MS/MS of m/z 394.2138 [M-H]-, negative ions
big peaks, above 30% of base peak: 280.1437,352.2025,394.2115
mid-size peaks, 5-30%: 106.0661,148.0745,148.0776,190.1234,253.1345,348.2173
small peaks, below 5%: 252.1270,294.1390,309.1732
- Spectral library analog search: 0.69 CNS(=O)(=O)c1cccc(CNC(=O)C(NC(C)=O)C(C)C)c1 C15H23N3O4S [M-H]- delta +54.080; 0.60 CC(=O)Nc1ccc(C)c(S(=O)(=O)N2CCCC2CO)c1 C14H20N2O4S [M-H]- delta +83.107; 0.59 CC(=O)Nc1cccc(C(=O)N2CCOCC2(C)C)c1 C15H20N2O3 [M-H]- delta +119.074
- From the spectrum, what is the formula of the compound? C23H29N3O3
- Main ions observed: 352.2025 C21H26N3O2-; 280.1437 C17H18N3O-; 253.1345 C16H17N2O-; 148.0776 C9H10NO-; 106.0661 C7H8N-
- What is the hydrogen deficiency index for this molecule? 11
- Annotated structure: CC(=O)Nc1cc(C(=O)NCc2cccc(CN3CCOC(C)C3)c2)ccc1C
- What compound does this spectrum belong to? 3-acetamido-4-methyl-N-({3-[(2-methylmorpholin-4-yl)methyl]phenyl}methyl)benzamide
- Instrument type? Bruker timsTOF Pro 2
- Collision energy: 40 eV
- CCS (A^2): 197.9
